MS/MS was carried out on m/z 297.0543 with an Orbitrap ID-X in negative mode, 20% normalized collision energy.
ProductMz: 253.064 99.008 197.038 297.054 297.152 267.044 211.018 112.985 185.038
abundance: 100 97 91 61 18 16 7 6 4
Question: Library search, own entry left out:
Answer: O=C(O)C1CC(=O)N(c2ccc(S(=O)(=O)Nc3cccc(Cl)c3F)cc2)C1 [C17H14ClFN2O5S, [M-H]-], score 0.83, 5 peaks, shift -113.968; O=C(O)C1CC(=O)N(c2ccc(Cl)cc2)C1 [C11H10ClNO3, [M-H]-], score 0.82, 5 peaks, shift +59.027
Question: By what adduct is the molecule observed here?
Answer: [M-H]-
Question: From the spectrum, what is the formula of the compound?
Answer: C12H14N2O5S
Question: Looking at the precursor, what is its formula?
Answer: C12H13N2O5S-
Question: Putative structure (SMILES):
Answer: CNS(=O)(=O)c1ccc(N2CC(C(=O)O)CC2=O)cc1
